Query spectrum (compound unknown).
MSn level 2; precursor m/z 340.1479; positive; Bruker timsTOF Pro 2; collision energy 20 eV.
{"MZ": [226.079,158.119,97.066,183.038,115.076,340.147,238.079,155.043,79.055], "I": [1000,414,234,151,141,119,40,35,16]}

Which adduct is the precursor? [M+H]+
Exact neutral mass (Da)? 339.1394
Elemental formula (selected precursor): C16H20F2N3O3+
Which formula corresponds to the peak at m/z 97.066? C6H9O+
Loss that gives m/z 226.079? C6H10O2
Formula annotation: C16H19F2N3O3
What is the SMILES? o1nc(-c2ccc(F)c(F)c2)nc1CN(C)C1(CO)CCOCC1
